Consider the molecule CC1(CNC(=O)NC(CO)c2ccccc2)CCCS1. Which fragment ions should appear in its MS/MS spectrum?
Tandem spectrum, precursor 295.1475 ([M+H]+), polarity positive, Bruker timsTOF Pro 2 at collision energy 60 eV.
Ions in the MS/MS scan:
**Low** 69.071 [C5H9+], 113.042 [C6H9S+], 121.065 [C8H9O+]
**Mid** 73.011 [C3H5S+], 87.027 [C4H7S+], 91.055 [C7H7+]
**High** 77.039 [C6H5+], 79.055 [C6H7+], 81.070 [C6H9+], 103.055 [C8H7+], 115.059 [C6H11S+]
